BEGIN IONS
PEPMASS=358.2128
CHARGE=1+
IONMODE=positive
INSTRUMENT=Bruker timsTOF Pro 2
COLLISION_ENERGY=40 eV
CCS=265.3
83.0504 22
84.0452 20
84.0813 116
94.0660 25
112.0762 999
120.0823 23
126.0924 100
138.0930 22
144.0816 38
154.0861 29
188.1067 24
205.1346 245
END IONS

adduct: [M+H]+
diagnostic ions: 84.0813 = tetrahydropyridinium (piperidine type)
formula: C20H27N3O3
groups: amide, benzene ring, piperidine
smiles: CC(NC(=O)C1CCC1)C(=O)N1CCC(C(=O)Nc2ccccc2)CC1
